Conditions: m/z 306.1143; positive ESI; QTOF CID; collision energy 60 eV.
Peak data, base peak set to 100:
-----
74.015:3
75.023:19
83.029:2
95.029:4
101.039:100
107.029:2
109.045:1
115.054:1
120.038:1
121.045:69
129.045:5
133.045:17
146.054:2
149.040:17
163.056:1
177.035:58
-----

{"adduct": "[M+H]+", "formula": "C16H16FNO4", "smiles": "Cc1c(C(=O)N2CCOC3COCC32)oc2ccc(F)cc12", "name": "rac-(4aR,7aR)-4-(5-fluoro-3-methyl-1-benzofuran-2-carbonyl)-hexahydro-2H-furo[3,4-b][1,4]oxazine"}
